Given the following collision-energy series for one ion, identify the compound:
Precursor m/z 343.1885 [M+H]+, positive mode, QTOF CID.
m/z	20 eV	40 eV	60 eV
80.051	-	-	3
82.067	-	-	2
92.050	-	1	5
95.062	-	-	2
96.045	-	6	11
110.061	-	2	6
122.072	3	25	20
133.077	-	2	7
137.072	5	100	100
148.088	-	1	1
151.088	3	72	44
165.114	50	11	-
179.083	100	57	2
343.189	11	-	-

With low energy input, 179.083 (C9H11N2O2+) is the prominent product ion; with high energy input, 137.072 (C7H9N2O+) is.
Q: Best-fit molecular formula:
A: C17H22N6O2
Q: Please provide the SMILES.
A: Cc1nc(C)c(CCC(=O)N2CCN(c3ncccn3)CC2)c(=O)[nH]1
Q: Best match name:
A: 2,6-dimethyl-5-{3-oxo-3-[4-(pyrimidin-2-yl)piperazin-1-yl]propyl}-3,4-dihydropyrimidin-4-one
